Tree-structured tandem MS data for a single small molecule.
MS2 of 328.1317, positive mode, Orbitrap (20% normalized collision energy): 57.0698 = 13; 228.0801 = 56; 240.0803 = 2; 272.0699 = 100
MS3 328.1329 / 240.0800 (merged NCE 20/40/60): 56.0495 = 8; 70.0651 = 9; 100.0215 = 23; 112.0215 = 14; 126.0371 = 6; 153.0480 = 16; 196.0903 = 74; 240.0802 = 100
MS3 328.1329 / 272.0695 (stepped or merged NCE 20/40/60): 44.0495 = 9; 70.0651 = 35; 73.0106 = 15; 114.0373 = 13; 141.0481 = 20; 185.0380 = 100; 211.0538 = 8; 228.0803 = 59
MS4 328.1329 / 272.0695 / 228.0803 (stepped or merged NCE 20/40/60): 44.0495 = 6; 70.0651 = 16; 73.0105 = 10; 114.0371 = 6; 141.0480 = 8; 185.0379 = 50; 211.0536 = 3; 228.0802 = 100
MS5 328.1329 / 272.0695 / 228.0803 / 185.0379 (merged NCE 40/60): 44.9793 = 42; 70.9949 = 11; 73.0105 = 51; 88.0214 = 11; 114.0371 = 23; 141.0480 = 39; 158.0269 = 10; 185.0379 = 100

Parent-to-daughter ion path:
C14H22N3O4S+, minus C4H8O2 gives C10H14N3O2S+
C14H22N3O4S+, minus C4H8 gives C10H14N3O4S+, minus CO2 gives C9H14N3O2S+, minus C2H5N gives C7H9N2O2S+
ADDUCT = [M+H]+
FORMULA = C14H21N3O4S
SMILES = Cc1nc(N2CCN(C(=O)OC(C)(C)C)CC2)sc1C(=O)O
